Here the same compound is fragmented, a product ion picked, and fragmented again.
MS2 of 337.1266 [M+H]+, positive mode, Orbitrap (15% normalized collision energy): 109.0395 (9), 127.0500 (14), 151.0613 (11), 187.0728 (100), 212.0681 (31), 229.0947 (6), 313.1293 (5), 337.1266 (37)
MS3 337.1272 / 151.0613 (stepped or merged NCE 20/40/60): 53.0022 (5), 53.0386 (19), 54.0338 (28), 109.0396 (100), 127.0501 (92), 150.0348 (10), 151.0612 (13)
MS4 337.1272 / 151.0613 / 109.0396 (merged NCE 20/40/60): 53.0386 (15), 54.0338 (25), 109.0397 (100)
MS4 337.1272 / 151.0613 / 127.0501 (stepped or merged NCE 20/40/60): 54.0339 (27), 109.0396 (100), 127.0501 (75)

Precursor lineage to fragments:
C16H16F3N4O+, minus C10H9F3 gives C6H7N4O+, minus CH2N2 gives C5H5N2O+
1. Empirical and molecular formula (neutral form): C16H15F3N4O
2. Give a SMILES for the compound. Cc1cc(-c2nc(C(C)(C)c3cccc(C(F)(F)F)c3)no2)n[nH]1
